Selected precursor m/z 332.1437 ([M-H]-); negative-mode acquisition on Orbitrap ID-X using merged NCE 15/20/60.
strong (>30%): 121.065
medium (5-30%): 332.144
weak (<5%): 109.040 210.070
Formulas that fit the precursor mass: C17H23N3O2S (-0.4 ppm), C15H17F2N7 (-1.1 ppm), C12H26F2NO5P (-2.1 ppm), C14H21F2N3O4 (+2.9 ppm), C10H26ClFN5O2P (+3.9 ppm); 24 CHNOPSFCl formulas within 5 ppm
Deduce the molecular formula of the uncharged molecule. C17H23N3O2S
Precursor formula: C17H22N3O2S-
Which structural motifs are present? amide; benzene ring
Compound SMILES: Cc1ccc(OCCCC(=O)Nc2nnc(C(C)C)s2)c(C)c1
